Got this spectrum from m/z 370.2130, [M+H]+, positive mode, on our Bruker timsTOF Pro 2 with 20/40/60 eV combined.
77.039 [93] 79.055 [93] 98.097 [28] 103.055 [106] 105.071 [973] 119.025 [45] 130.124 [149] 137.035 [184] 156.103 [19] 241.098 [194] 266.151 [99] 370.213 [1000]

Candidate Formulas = C14H27N9OS (-0.6 ppm), C21H27N3O3 (+1.3 ppm), C11H25F6N7 (-5.0 ppm), C17H33ClFNO4 (-6.7 ppm), C14H32FN5OS2 (+6.8 ppm); 46 CHNOPSFCl formulas within 10 ppm
Formula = C21H27N3O3
Fragments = 241.098 C14H13N2O2+; 137.035 C6H5N2O2+; 130.124 C7H16NO+; 105.071 C8H9+; 103.055 C8H7+
Smiles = COCC1CCCN(C(=O)Nc2ccc(OCCc3ccccc3)nc2)C1
